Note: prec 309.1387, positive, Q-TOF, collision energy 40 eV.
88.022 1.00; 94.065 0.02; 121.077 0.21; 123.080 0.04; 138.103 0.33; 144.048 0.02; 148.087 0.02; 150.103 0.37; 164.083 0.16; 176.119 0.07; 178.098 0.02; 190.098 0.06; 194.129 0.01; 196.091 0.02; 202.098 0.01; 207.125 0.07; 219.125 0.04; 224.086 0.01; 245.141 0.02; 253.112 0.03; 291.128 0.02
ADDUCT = [M+H]+
FORMULA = C14H20N4O2S
SMILES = CCC(=O)N1CSCC1C(=O)Nc1cccc(N(C)C)n1
